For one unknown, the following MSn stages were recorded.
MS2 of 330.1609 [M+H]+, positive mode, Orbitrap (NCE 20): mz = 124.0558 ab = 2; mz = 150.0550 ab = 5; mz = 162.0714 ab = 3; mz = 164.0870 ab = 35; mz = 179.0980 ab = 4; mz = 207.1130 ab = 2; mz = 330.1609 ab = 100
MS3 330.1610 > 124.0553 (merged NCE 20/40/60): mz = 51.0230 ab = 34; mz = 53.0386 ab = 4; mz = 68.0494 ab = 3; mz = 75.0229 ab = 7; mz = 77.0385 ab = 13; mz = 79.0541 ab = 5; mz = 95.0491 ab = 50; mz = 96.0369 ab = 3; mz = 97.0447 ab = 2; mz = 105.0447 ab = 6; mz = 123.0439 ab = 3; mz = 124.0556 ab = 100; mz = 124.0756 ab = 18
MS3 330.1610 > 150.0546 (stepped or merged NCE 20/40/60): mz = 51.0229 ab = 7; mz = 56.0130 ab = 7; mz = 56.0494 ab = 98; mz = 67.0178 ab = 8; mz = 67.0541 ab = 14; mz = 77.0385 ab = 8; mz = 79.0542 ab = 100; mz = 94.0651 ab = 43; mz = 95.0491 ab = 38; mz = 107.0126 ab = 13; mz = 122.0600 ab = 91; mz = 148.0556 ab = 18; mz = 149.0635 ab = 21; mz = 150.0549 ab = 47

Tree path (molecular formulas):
C18H21FN3O2+ -(C11H14N2O2)-> C7H7FN+
C18H21FN3O2+ -(C10H13FN2)-> C8H8NO2+
formula: C18H20FN3O2
smiles: CCc1cc(C(=O)NC2CCN(c3ccccc3F)C2)cc(=O)[nH]1
